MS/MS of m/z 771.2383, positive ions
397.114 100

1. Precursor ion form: [2M+Na]+
2. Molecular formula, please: C20H17F3N2O2
3. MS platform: Bruker timsTOF Pro 2
4. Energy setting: 40 eV
5. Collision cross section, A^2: 261.2
